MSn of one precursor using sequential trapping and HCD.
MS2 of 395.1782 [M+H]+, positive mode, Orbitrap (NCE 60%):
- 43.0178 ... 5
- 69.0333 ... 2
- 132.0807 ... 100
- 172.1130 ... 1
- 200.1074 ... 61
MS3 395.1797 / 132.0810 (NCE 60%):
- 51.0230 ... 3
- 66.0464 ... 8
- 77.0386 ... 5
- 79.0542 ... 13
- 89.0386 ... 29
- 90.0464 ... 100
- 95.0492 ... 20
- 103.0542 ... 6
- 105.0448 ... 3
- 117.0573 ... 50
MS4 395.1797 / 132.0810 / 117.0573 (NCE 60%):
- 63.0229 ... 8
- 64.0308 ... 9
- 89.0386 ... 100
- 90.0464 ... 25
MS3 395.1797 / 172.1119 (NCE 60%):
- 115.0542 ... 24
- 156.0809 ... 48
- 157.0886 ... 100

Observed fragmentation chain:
C23H27N2O2S+, minus C14H17NO2S gives C9H10N+, minus CH3 gives C8H7N+
C23H27N2O2S+, minus C11H13NO2S gives C12H14N+
Question: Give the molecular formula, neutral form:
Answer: C23H26N2O2S
Question: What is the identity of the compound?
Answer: iCRT3
Question: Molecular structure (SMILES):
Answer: CCc1ccc(-c2nc(CSCC(=O)NCCc3ccccc3)c(C)o2)cc1
